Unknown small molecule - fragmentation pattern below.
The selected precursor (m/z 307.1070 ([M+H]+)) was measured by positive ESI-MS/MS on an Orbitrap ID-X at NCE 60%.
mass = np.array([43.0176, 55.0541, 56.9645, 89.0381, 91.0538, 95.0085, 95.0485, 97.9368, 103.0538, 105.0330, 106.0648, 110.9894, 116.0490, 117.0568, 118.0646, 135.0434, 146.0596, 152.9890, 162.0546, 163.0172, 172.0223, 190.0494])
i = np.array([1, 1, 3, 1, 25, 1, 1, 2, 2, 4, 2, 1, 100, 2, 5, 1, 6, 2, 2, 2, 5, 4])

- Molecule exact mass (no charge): 306.1004
- Assign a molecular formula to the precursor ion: C18H15N2O3+
- Peak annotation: 146.0596 C9H8NO+, 116.0490 C8H6N+, 91.0538 C7H7+
- m/z 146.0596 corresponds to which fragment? C9H8NO+
- Neutral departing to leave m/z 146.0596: C9H7NO2
- Structurally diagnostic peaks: 105.0330 = benzoyl
- Which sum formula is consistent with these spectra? C18H14N2O3
- Note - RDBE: 13
- What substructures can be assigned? amide; ketone; benzene ring
- Connectivity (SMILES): CC(=O)c1cccc(NC(=O)c2ncc(-c3ccccc3)o2)c1
